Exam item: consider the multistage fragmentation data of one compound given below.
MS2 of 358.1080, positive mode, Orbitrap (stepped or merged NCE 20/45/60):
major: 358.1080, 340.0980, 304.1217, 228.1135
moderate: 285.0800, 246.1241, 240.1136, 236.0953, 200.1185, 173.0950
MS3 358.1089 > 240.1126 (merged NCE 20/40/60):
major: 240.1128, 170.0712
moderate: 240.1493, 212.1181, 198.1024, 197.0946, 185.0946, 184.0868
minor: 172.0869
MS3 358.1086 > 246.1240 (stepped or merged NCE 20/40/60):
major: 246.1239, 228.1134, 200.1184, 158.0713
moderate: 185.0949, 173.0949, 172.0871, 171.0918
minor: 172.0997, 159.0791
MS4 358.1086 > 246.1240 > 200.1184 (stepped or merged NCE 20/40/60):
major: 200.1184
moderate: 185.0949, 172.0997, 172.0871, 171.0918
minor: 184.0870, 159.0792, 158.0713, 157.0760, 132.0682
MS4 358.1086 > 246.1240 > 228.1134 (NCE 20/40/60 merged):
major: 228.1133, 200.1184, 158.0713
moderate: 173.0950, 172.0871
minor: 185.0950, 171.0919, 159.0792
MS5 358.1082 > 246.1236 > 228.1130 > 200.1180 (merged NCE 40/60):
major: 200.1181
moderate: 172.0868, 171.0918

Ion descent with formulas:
C16H22Cl2N3O2+ -(C2H8Cl2O)-> C14H14N3O+
C16H22Cl2N3O2+ -(C3H6Cl2)-> C13H16N3O2+ -(CH2O2)-> C12H14N3+
C16H22Cl2N3O2+ -(C3H6Cl2)-> C13H16N3O2+ -(H2O)-> C13H14N3O+ -(CO)-> C12H14N3+
Name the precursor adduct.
[M+H]+
Which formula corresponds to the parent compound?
C16H21Cl2N3O2
Assigned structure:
Cn1c(CCCC(=O)O)nc2cc(N(CCCl)CCCl)ccc21
Chemical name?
Bendamustine
